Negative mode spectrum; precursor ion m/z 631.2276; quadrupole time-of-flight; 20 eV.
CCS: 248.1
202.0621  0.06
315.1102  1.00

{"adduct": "[2M-H]-", "formula": "C15H16N4O4", "smiles": "Cc1cc(-n2cncn2)ccc1C(=O)N1CCOCC1C(=O)O"}
